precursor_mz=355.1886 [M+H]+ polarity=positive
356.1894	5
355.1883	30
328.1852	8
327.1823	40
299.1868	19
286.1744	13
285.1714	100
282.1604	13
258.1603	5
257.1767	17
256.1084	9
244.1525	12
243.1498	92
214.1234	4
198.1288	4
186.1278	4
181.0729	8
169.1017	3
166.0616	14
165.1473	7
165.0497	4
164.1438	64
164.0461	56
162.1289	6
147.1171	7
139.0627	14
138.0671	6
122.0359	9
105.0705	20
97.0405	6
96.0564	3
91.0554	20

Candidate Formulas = C16H35O2PS2 (-0.8 ppm), C18H22N6O2 (+2.5 ppm), C13H28FN4O4P (-5.4 ppm), C15H28F2N2O3S (+6.9 ppm); 50 CHNOPSFCl formulas within 10 ppm
Formula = C18H22N6O2
Diagnostic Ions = 91.0554 = benzyl/tropylium
Rdbe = 11
Groups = amide; benzene ring
Smiles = Cc1nc(Cn2cc(C(=O)NCC(C)(C)Cc3ccccc3)nn2)no1
Name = N-(2,2-dimethyl-3-phenylpropyl)-1-[(5-methyl-1,2,4-oxadiazol-3-yl)methyl]-1H-1,2,3-triazole-4-carboxamide
Instrument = Bruker timsTOF Pro 2
Collision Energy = 20 eV
Ccs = 182.1
